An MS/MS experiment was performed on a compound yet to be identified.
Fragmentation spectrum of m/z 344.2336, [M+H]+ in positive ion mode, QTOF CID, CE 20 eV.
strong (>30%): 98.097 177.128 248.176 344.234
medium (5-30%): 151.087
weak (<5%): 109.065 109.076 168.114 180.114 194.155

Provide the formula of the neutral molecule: C20H29N3O2
Identify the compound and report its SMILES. CCc1ccc(C2CC(C)CCN2C(=O)CCc2cn(C)nc2C)o1
